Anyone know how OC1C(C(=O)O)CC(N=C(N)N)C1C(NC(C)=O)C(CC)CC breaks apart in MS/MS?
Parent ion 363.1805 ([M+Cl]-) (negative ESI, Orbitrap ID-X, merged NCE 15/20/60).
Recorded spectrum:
productMz: [41.0141, 41.9981, 58.0294, 65.0392, 83.0498, 140.1078, 147.1174, 165.1279, 250.1544, 268.1544, 285.1807, 327.2020, 363.1784]
intensity: [2, 3, 19, 4, 15, 2, 4, 4, 2, 3, 5, 100, 4]
